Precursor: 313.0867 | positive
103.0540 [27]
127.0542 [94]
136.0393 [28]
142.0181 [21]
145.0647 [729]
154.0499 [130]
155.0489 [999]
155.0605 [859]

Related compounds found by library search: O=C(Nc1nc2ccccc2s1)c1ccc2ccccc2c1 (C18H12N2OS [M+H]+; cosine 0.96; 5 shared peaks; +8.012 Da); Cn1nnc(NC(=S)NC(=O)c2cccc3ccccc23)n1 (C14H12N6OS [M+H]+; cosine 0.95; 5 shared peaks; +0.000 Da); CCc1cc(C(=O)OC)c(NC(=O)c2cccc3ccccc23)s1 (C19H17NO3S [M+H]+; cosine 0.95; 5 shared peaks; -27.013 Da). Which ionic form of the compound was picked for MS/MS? [M+H]+. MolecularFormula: C14H12N6OS. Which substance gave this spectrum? N-[(2-methyltetrazol-5-yl)carbamothioyl]naphthalene-2-carboxamide. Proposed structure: Cn1nnc(NC(=S)NC(=O)c2ccc3ccccc3c2)n1. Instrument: Orbitrap ID-X. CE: 60% (normalized).
